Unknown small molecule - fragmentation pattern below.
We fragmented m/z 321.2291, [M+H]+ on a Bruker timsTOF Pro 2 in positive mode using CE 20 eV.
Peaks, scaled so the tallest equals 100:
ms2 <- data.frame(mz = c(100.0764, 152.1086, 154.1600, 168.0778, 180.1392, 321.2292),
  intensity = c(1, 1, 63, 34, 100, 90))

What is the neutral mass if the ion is [M+H]+? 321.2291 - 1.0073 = 320.2218 Da.
12 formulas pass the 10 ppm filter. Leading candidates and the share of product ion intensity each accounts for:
C10H28N10S -0.3 ppm, 99%
C14H29FN4O3 -1.7 ppm, 100%
C17H28N4O2 +1.9 ppm, 100%
C10H25FN10O +6.7 ppm, 83%
Fragment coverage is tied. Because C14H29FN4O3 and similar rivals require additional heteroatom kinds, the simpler C17H28N4O2 is chosen (+1.9 ppm; RDBE 6).
Annotated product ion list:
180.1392 C11H18NO+, loss of C6H11N3O
168.0778 C7H10N3O2+, loss of C10H19N
154.1600 C10H20N+, loss of C7H9N3O2
Likely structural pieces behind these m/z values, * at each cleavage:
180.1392 *C(=O)N1CCC2(CCCCC2)CC1
168.0778 *C(=O)NCCCc1nc(C)no1
154.1600 *N1CCC2(CCCCC2)CC1
Matched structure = N-[3-(3-methyl-1,2,4-oxadiazol-5-yl)propyl]-3-azaspiro[5.5]undecane-3-carboxamide, C17H28N4O2, Cc1noc(CCCNC(=O)N2CCC3(CCCCC3)CC2)n1
